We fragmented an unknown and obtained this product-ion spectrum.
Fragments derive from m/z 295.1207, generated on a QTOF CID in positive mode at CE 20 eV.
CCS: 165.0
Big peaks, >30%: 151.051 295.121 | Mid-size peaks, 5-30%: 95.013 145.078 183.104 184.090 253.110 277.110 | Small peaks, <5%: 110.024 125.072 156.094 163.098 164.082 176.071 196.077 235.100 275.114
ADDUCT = [M+H]+
PRECURSOR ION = C13H16FN4O3+
FRAGMENTS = 253.110 C11H14FN4O2+, 184.090 C8H11FN3O+, 183.104 C8H12FN4+, 151.051 C7H7N2O2+, 145.078 C6H10FN2O+
FORMULA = C13H15FN4O3
SMILES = FC1CC(CNC(=O)c2ccoc2)N(c2nnc(C)o2)C1
